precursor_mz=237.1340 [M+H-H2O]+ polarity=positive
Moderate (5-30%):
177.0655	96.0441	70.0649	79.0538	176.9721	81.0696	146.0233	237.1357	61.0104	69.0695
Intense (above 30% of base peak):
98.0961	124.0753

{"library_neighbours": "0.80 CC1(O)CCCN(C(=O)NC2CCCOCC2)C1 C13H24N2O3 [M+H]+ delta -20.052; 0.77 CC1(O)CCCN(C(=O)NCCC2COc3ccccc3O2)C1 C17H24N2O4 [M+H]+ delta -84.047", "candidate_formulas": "C6H19ClN8O (+1.0 ppm), C9H20F2N4S (-1.5 ppm), C11H18N4O3 (-2.4 ppm), C10H22O7 (+2.9 ppm); 5 CHNOPSFCl formulas within 5 ppm", "formula": "C11H18N4O3", "fragments": "124.0753 C7H10NO+; 98.0961 C6H12N+; 96.0441 C5H6NO+; 81.0696 C6H9+; 79.0538 C6H7+; 70.0649 C4H8N+; 69.0695 C5H9+", "rdbe": "5", "groups": "alcohol, urea, piperidine", "smiles": "Cc1nc(CNC(=O)N2CCCC(C)(O)C2)no1", "instrument": "Orbitrap ID-X", "collision_energy": "NCE 20/30/60 merged"}
